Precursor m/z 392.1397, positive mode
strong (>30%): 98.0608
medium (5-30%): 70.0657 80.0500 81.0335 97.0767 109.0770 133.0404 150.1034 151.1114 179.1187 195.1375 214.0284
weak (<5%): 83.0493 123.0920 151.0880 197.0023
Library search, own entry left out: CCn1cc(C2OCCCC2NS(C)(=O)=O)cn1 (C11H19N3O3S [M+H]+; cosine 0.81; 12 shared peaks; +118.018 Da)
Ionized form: [M+H]+
Molecular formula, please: C17H21N5O4S
Predicted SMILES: CCn1cc(C2OCCCC2NS(=O)(=O)c2cnc3onc(C)c3c2)cn1
Q: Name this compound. N-[(2R,3S)-2-(1-ethyl-1H-pyrazol-4-yl)oxan-3-yl]-3-methyl-[1,2]oxazolo[5,4-b]pyridine-5-sulfonamide
Instrument: Bruker timsTOF Pro 2
Which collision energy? 40 eV
Collision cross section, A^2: 193.1
